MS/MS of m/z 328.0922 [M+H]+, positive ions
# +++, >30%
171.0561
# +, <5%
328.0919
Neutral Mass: 327.0842
Candidate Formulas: C11H22ClN3O2S2 (+2.2 ppm), C17H14FN3OS (+2.3 ppm), C10H18ClF4NO4 (-3.4 ppm), C9H18N3O8P (+5.4 ppm); 67 CHNOPSFCl formulas within 10 ppm
Formula: C17H14FN3OS
Smiles: c1(SC)ccc(NC(=O)c2ccn(-c3ccccc3)n2)cc1F
Instrument: Bruker timsTOF Pro 2
Collision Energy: 20 eV
Ccs: 263.6
